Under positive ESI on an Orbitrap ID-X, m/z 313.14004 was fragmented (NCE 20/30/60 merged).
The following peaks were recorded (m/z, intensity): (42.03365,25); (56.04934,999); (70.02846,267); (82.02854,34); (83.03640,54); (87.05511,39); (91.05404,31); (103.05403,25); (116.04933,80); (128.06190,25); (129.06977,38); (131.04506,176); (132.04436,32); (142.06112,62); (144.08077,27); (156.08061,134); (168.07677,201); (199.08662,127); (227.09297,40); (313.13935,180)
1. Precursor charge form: [M+H]+
2. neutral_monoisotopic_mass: 312.1335
3. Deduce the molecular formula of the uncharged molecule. C15H16N6O2
4. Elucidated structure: O=C1NCCN1C(=O)N1CC(n2cc(-c3ccccc3)nn2)C1
